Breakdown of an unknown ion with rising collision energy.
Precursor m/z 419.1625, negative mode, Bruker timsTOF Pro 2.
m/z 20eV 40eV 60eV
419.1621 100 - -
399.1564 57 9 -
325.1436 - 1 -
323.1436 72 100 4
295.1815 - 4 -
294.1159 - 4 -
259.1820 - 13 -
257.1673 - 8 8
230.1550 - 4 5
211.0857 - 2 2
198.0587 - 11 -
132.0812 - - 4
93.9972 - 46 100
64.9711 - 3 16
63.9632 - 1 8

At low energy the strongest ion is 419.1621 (C19H26F3N2O3S-), but at high energy 93.9972 (CH4NO2S-) outgrows it.
Q: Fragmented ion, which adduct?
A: [M-H]-
Q: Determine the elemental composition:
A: C19H27F3N2O3S
Q: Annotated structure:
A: CNS(=O)(=O)c1cc(C(=O)N(CCC(F)(F)F)C2CCCCC2)cc(C)c1C
